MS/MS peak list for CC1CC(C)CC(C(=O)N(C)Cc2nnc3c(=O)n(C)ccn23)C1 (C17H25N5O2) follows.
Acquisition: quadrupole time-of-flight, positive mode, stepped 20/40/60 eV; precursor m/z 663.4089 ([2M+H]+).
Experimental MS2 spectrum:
No.	Product m/z	Int.	annotation
1	111.118	4	C8H15+
2	151.062	4	C6H7N4O+
3	194.105	8	C8H12N5O+
4	332.209	100	C17H26N5O2+
CCS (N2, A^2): 273.7
